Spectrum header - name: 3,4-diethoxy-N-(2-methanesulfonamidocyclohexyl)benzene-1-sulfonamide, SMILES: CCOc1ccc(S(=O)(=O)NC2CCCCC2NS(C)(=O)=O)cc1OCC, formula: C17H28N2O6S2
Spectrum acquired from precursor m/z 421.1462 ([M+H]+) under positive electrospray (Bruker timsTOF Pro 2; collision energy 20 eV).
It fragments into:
96.081 4 C6H10N+
165.091 33 C10H13O2+
176.075 17 C7H14NO2S+
181.086 10
229.053 100 C10H13O4S+
246.080 3 C10H16NO4S+
255.048 4
326.143 13 C16H24NO4S+
421.146 39 C17H29N2O6S2+
